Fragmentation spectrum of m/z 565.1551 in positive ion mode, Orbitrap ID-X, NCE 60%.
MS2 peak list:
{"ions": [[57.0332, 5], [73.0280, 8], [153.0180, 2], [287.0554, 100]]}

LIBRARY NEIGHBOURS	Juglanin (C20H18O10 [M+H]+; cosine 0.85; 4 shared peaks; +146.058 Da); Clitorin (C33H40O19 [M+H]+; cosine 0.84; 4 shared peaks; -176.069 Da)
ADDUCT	[M+H]+
FORMULA	C26H28O14
PRECURSOR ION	C26H29O14+
FRAGMENTS	287.0554 C15H11O6+, 73.0280 C3H5O2+, 57.0332 C3H5O+
NP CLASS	Shikimates and Phenylpropanoids; Flavonoids; Flavonols
SMILES	CC1OC(Oc2cc(O)c3c(=O)c(OC4OCC(O)C(O)C4O)c(-c4ccc(O)cc4)oc3c2)C(O)C(O)C1O
NAME	Kaenpferol 3-xyloside 7-rhamnoside
MAIN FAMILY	Fabaceae
